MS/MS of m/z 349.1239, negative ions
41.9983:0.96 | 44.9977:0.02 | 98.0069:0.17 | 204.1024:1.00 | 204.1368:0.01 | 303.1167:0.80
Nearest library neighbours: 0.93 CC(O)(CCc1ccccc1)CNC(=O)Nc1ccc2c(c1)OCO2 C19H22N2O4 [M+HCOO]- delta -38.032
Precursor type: [M+HCOO]-
What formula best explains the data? C16H20N2O2S
Class-specific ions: 41.9983 = cyanate
SMILES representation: N(C(=O)NCC(C)(O)CCc1ccccc1)c1cccs1
Which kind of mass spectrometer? Orbitrap ID-X, MSn scans merged into one pseudo-MS2
Energy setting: merged NCE 15/20/40/60
